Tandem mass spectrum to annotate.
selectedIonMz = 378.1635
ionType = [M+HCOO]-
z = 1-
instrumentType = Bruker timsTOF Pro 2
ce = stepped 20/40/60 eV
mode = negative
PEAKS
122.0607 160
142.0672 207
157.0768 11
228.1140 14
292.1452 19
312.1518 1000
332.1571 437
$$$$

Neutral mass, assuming [M+HCOO]-: 378.1635 - 44.9982 = 333.1653 Da.
Elemental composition C18H21F2N3O (+0.1 ppm, RDBE 9), picked from 33 formulas within 10 ppm.
MS2 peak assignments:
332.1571 C18H20F2N3O-, loss of formic acid from the adduct (CH2O2)
312.1518 C18H19FN3O-, loss of CH3FO2
142.0672 C7H9FNO-, loss of C12H13FN2O2
122.0607 C7H8NO-, loss of C12H14F2N2O2
What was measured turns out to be Cc1cc(-n2cccn2)ccc1CNC(=O)CC1CCC(F)(F)C1, i.e. C18H21F2N3O.
